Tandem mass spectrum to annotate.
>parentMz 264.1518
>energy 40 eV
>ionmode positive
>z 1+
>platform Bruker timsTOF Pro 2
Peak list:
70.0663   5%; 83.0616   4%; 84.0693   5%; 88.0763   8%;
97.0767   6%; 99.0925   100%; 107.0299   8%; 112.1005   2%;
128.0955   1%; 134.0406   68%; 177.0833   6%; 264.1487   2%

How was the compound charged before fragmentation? [M+H]+. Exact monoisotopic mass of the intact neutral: 263.1434. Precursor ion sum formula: C14H19FN3O+. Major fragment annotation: 177.0833 C10H10FN2+; 134.0406 C8H5FN+; 107.0299 C7H4F+; 99.0925 C5H11N2+; 97.0767 C5H9N2+; 88.0763 C4H10NO+; 84.0693 C4H8N2+; 70.0663 C4H8N+. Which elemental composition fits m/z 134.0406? C8H5FN+. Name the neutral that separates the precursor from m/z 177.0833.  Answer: C4H9NO. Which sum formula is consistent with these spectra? C14H18FN3O. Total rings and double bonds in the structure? 7. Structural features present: alcohol, tertiary amine, nitrile, benzene ring, piperazine, aryl fluoride. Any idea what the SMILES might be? N#Cc1cc(F)ccc1CN1CCN(CCO)CC1.
